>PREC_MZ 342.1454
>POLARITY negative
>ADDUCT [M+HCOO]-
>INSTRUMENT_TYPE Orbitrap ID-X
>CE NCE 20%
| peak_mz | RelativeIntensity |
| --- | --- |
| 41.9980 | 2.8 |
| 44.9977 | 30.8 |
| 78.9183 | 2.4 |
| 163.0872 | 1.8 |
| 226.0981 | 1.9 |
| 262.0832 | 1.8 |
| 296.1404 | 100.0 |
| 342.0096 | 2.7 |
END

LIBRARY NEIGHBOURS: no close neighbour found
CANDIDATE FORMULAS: C9H23N5O4S (+0.4 ppm), C12H20ClN7 (+1.1 ppm), C17H19N3O2 (-1.8 ppm), C10H16FN9O (+3.4 ppm), C10H19N9S (-4.1 ppm); 11 CHNOPSFCl formulas within 5 ppm
FORMULA: C17H19N3O2
FRAGMENTS: 296.1404 C17H18N3O2-
DIAGNOSTIC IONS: 41.9980 = cyanate
SMILES: CC(C)C(=O)Nc1cc(C(=O)NCc2ccccc2)ccn1
